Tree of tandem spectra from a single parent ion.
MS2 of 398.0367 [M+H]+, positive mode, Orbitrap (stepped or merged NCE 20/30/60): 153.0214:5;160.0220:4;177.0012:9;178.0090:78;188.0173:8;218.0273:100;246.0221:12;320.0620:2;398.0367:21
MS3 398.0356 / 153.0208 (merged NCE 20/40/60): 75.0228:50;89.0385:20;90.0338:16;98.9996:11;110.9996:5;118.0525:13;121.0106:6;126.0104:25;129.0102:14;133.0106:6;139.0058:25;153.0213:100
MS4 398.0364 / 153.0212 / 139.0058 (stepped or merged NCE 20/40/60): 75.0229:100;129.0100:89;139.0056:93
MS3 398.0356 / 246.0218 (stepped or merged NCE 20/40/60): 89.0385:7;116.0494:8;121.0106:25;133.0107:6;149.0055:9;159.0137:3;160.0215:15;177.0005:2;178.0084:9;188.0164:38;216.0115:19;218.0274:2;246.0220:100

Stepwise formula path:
C19H13ClN3O3S+, minus C12H7NO3S gives C7H6ClN2+, minus CH2 gives C6H4ClN2+
formula: C19H12ClN3O3S
smiles: Clc1ccccc1-c1noc(Cc2nc(-c3ccc4c(c3)OCO4)cs2)n1
